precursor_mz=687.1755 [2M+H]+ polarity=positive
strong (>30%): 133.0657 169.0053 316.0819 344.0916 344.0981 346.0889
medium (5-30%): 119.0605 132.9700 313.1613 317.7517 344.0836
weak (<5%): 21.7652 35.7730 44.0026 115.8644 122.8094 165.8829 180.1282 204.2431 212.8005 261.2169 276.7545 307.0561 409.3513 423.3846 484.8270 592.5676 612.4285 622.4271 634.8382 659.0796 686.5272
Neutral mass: 343.0836
Which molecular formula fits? C16H14ClN5O2
Assign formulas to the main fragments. 169.0053 C8H6ClO2+
SMILES: c1(Cl)ccc(OC)c(C(=O)Nc2ccc(-n3cnnn3)c(C)c2)c1
Instrument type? Bruker timsTOF Pro 2
Collision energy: stepped 20/40/60 eV
Collision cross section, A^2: 258.6
